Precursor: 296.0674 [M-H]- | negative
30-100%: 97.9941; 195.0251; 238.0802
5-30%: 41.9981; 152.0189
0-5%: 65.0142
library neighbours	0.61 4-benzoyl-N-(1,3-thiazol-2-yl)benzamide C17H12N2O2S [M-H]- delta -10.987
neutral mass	297.0747
formula	C13H13F2N3OS
smiles	CCCNc1c(F)cc(C(=O)Nc2nccs2)cc1F
instrument	Orbitrap ID-X
collision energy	NCE 60
